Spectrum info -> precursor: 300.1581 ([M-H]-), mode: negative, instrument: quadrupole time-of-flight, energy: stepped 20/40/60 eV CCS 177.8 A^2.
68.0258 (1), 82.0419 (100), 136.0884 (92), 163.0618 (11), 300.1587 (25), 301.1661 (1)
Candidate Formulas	C14H19N7O (+0.9 ppm), C16H25F2NS (-7.3 ppm), C14H24FN3OS (+9.8 ppm); 20 CHNOPSFCl formulas within 10 ppm
Formula	C14H19N7O
Precursor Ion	C14H18N7O-
Groups	urea, pyrazole
Name	1-(1-cyclobutyl-1H-pyrazol-5-yl)-3-{5H,6H,7H,8H-[1,2,4]triazolo[1,5-a]pyridin-8-yl}urea
Smiles	O=C(Nc1ccnn1C1CCC1)NC1CCCn2ncnc21
